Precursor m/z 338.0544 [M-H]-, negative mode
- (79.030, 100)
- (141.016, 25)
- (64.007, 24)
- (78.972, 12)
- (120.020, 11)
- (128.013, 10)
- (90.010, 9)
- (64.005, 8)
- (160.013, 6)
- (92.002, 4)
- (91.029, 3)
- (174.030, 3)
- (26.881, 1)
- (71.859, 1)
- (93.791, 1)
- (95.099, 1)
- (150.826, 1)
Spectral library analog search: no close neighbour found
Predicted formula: C10H12F3N5O3S
Major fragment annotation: 92.002 C4N2O-, 79.030 C4H3N2-, 78.972 HNO2S-
Which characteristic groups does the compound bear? sulfonamide; pyrazole; trifluoromethyl
Annotated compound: N-(2-{3-[1-methyl-3-(trifluoromethyl)-1H-pyrazol-4-yl]-1,2,4-oxadiazol-5-yl}ethyl)methanesulfonamide
Best-matching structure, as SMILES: Cn1cc(-c2noc(CCNS(C)(=O)=O)n2)c(C(F)(F)F)n1
MS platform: Bruker timsTOF Pro 2
Which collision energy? 60 eV
CCS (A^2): 176.9
